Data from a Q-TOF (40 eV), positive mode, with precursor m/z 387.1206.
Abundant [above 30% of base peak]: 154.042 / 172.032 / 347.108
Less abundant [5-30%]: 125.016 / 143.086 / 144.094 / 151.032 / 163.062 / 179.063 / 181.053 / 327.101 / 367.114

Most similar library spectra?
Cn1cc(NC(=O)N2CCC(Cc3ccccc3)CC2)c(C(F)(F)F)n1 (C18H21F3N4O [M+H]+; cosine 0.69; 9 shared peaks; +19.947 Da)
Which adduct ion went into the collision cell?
[M+H]+
Molecule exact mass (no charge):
386.1121
Candidate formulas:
C17H18ClF3N4O (+3.1 ppm), C14H22ClF3N4OS (-5.6 ppm), C12H21F3N6OS2 (-9.6 ppm); 155 CHNOPSFCl formulas within 10 ppm
Elemental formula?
C17H18ClF3N4O
What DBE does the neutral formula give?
9
Structure, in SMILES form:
Cn1cc(NC(=O)N2CCC(c3cccc(Cl)c3)CC2)c(C(F)(F)F)n1
